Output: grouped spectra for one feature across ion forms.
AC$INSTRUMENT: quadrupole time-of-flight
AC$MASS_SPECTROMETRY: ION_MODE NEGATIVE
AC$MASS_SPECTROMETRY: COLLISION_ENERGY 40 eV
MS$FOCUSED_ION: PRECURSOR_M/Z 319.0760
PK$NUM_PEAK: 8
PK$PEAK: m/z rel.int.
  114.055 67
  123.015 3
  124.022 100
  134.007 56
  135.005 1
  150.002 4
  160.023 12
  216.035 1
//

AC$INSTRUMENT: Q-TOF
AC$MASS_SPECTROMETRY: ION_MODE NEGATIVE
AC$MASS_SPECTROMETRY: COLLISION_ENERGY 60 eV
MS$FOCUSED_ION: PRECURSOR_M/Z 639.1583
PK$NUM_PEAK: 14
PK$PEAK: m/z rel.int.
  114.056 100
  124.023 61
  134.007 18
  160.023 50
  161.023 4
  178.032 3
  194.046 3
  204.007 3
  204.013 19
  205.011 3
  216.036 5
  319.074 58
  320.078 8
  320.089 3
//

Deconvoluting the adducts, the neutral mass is 320.0833 from 319.0760 as [M-H]-; 320.0828 from 639.1583 as [2M-H]-.
{"formula": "C15H16N2O4S", "fragments": "from the [2M-H]- precursor, 204.013 C10H6NO2S-; 160.023 C9H6NS-; 134.007 C7H4NS-; 124.023 C6H6NS-; 114.056 C5H8NO2-", "smiles": "c12ccccc1SC(CC(=O)N1CCC(C(=O)O)C1)C(=O)N2"}
